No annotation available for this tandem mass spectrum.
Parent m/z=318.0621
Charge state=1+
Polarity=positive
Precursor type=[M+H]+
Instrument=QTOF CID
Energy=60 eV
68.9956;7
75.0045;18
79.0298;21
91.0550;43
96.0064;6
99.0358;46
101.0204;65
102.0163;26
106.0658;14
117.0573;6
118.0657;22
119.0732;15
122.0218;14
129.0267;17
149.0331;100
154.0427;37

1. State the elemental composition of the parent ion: C13H12ClF3N3O+
2. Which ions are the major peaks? 149.0331 C5H4F3N2+, 119.0732 C8H9N+, 118.0657 C8H8N+, 99.0358 C4H4FN2+, 68.9956 CF3+
3. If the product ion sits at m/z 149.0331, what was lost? C8H8ClNO
4. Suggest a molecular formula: C13H11ClF3N3O
5. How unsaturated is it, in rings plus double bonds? 8
6. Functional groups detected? amide, benzene ring, pyrazole, trifluoromethyl, aryl chloride
7. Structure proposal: Cc1ccc(NC(=O)Cn2ccc(C(F)(F)F)n2)c(Cl)c1
8. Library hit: N-(2-chloro-4-methylphenyl)-2-[3-(trifluoromethyl)-1H-pyrazol-1-yl]acetamide
